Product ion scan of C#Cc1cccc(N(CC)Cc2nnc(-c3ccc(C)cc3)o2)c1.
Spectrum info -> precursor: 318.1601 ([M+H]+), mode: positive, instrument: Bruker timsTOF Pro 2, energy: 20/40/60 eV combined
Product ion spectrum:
mz,intensity,formula
77.0398,2,C6H5+
101.0395,3,C8H5+
102.0473,4,C8H6+
103.0551,6,C8H7+
130.0658,34,C9H8N+
158.0980,100,C11H12N+
Ion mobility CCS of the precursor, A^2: 185.7
